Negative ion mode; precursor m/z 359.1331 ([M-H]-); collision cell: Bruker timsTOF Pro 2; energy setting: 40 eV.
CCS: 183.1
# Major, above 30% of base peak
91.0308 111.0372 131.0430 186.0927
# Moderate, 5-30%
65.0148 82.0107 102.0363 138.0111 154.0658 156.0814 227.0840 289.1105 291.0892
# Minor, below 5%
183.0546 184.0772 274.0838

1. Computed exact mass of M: 360.1398
2. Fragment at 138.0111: C5HFN3O-
3. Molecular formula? C18H18F2N4O2
4. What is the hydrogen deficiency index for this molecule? 11
5. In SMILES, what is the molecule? C(F)(F)c1c(C(=O)NC2(c3cccc(C#N)c3)CCOCC2)cnn1C
